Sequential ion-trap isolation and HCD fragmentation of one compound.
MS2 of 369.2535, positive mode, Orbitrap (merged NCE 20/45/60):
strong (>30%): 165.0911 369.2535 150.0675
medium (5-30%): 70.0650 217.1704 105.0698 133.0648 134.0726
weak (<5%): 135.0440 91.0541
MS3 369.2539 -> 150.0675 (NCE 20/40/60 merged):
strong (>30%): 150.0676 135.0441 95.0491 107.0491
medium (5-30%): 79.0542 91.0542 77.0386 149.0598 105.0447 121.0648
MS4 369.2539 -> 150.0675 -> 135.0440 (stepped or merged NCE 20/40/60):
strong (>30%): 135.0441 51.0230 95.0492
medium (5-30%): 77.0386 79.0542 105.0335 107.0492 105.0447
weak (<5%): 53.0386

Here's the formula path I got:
C23H33N2O2+ -(C14H23N2)-> C9H10O2+ -(CH3)-> C8H7O2+
{"adduct": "[M+H]+", "formula": "C23H32N2O2", "class": "Benzene and substituted derivatives / Phenylpropylamines", "smiles": "COc1ccc(CCN2CCN(CCCc3ccccc3)CC2)cc1OC", "name": "Cutamesine"}
